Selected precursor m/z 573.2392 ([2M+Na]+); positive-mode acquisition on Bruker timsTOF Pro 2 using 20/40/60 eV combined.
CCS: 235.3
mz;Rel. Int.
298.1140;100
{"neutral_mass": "275.1245", "formula": "C12H16F3N3O"}
